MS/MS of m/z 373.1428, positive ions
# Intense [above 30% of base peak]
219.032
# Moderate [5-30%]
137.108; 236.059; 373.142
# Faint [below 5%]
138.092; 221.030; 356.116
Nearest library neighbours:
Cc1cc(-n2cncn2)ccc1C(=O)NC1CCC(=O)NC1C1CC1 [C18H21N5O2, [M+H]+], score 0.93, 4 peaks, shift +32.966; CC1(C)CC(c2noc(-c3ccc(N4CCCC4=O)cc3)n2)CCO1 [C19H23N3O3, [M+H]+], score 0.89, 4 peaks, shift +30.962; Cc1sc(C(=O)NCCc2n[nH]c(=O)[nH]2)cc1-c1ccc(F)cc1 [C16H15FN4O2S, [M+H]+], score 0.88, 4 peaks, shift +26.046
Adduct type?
[M+H]+
Based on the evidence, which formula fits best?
C19H21ClN4O2
Product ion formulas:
236.059 C11H11ClN3O+; 219.032 C11H8ClN2O+; 138.092 C8H12NO+; 137.108 C8H13N2+
Rings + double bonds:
11
Enter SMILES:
Cn1cc(C(=O)NC2CCC(=O)NC2C2CC2)c(-c2ccccc2Cl)n1
Which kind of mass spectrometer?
Bruker timsTOF Pro 2
Energy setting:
20 eV
CCS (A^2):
187.6
